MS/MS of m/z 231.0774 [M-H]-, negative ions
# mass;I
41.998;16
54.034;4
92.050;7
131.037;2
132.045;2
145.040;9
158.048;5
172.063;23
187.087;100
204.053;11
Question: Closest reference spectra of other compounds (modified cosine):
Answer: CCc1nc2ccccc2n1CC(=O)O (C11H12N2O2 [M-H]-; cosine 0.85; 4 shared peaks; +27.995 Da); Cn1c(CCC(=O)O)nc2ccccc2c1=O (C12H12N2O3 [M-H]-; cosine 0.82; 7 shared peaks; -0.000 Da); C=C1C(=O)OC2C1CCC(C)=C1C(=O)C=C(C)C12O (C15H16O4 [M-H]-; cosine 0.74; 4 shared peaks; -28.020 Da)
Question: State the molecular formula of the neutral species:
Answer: C12H12N2O3
Question: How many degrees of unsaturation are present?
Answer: 8
Question: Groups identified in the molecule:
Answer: carboxylic acid; benzene ring; pyrimidine
Question: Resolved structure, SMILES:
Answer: C(Cc1nc(=O)c2ccccc2n1C)C(=O)O
Question: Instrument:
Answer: Orbitrap ID-X
Question: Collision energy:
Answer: NCE 30
